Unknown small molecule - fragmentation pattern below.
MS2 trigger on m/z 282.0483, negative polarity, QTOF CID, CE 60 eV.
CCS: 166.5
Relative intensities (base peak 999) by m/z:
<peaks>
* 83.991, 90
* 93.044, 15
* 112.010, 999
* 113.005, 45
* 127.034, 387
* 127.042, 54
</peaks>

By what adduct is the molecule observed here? [M-H]-. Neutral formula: C10H13N5OS2. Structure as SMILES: CCc1nnc(NC(=O)N(C)Cc2cscn2)s1. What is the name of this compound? 3-(5-ethyl-1,3,4-thiadiazol-2-yl)-1-methyl-1-[(1,3-thiazol-4-yl)methyl]urea.
